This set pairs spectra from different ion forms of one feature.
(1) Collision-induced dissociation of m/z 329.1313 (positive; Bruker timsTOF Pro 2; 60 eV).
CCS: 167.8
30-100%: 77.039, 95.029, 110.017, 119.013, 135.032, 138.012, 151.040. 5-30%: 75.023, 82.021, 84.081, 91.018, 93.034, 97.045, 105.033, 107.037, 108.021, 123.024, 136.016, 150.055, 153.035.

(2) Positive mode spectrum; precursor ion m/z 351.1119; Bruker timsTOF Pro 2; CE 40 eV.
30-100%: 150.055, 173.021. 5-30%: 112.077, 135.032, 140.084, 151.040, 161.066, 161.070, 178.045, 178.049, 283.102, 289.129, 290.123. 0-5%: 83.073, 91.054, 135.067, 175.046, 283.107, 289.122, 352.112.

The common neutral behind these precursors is 328.1240 from 329.1313 as [M+H]+, 328.1227 from 351.1119 as [M+Na]+.
FORMULA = C15H18F2N2O4
FRAGMENTS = from the [M+H]+ precursor, 151.040 C8H7O3+; 135.032 C7H5NO2+; 119.013 C7H3O2+; 84.081 C5H10N+; 77.039 C6H5+
SMILES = COc1cccc(C(=O)NC2CCCCNC2=O)c1OC(F)F
NAME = 2-(difluoromethoxy)-3-methoxy-N-(2-oxoazepan-3-yl)benzamide
